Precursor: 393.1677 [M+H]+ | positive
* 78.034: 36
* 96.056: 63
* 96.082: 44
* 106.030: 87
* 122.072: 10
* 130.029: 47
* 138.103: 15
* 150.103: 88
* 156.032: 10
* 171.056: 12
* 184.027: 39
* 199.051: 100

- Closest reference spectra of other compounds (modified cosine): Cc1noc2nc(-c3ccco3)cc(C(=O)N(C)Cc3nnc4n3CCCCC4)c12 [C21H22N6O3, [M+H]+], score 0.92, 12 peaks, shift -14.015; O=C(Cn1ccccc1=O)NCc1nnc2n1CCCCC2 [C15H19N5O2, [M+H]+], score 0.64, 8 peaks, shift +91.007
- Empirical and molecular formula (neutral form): C20H20N6O3
- Fragment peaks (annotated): 199.051 C11H7N2O2+, 171.056 C10H7N2O+, 150.103 C8H12N3+, 138.103 C7H12N3+, 96.056 C4H6N3+
- Structure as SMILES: Cc1noc2nc(-c3ccco3)cc(C(=O)NCc3nnc4n3CCCCC4)c12
- MS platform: Bruker timsTOF Pro 2
- Energy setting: 60 eV
- Collision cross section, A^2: 201.5
